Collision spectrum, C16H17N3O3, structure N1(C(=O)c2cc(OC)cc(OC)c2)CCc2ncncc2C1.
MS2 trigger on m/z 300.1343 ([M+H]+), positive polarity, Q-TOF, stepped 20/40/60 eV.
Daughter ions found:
77.039:77 80.050:30 92.027:39 107.014:97 107.050:62 107.061:181 119.061:47 122.037:325 137.061:266 165.055:555 282.125:62 300.135:999
Collision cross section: 179.8
